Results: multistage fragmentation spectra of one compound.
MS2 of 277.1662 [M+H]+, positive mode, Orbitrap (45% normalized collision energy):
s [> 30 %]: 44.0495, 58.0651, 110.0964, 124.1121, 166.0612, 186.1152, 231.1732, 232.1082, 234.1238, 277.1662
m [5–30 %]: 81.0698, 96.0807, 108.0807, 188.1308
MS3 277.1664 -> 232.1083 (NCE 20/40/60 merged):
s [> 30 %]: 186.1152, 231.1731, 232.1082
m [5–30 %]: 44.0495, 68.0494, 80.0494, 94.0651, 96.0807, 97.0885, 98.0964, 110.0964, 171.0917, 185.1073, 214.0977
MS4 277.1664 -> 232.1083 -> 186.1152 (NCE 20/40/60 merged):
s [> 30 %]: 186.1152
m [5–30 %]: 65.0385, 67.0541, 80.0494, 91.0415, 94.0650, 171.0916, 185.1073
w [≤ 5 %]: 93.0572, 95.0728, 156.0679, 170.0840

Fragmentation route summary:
C14H21N4O2+ -(C2H7N)-> C12H14N3O2+ -(NO2)-> C12H14N2+
What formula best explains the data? C14H20N4O2. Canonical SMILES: Cc1nc(N2CC3CCN(C)CC3C2)ccc1[N+](=O)[O-].
